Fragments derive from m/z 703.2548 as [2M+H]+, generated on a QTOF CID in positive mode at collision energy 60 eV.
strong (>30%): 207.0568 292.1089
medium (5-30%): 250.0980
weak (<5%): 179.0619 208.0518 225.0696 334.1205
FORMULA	C16H18FN3O5
FRAGMENTS	292.1089 C14H15FN3O3+; 207.0568 C10H8FN2O2+; 179.0619 C9H8FN2O+
SMILES	O=C(O)CC1COCCN1C(=O)c1cc(N2CCNC2=O)ccc1F
